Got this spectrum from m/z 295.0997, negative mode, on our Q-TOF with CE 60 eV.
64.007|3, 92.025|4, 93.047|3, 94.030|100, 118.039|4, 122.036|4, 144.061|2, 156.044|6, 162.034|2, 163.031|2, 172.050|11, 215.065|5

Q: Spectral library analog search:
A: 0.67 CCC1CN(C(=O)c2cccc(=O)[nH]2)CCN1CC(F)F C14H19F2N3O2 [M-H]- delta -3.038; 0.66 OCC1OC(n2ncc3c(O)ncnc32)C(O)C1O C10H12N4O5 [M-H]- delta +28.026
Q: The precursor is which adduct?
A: [M-H]-
Q: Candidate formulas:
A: C16H13FN4O (-1.2 ppm), C18H17ClN2 (-3.5 ppm), C14H18FN2O2P (-6.8 ppm), C10H20N2O6S (+9.4 ppm); 36 CHNOPSFCl formulas within 10 ppm
Q: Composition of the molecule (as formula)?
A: C16H13FN4O
Q: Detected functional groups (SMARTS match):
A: amide, benzene ring, pyridine, pyrazole, aryl fluoride
Q: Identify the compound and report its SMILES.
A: Cc1cc(NC(=O)c2ccc(F)cc2)n(-c2ccccn2)n1
